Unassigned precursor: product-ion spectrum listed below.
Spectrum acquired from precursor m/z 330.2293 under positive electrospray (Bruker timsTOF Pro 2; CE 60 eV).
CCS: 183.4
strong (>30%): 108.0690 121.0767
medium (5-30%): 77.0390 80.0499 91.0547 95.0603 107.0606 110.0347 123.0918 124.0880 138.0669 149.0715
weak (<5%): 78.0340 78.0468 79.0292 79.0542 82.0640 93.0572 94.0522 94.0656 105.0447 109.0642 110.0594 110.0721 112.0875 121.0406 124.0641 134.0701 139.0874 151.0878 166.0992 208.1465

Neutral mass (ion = [M+H]+): 330.2293 - 1.0073 = 329.2220 Da.
Note: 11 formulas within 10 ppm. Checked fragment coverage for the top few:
C18H27N5O +1.4 ppm, 99%
C15H28FN5O2 -2.1 ppm, 94%
C16H32N3O2P -3.6 ppm, 94%
Given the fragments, C18H27N5O is the most plausible formula (+1.4 ppm; RDBE 8).
Key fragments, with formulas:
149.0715 C8H9N2O+, loss of C10H19N3
138.0669 C6H8N3O+, loss of C12H20N2
123.0918 C7H11N2+, loss of C11H17N3O
121.0767 C7H9N2+, loss of C11H19N3O
108.0690 C6H8N2+, loss of C12H20N3O
Assign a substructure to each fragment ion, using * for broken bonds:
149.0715 *C(=O)c1cc(C)nnc1CC
138.0669 *C(=O)Nc1cnn(*)c1CC
123.0918 *c1cc(C)nnc1CC
121.0767 *c1cc(C)nnc1CC
Match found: C18H27N5O / CCc1nnc(C)cc1C(=O)Nc1cnn(CCC(C)C)c1CC
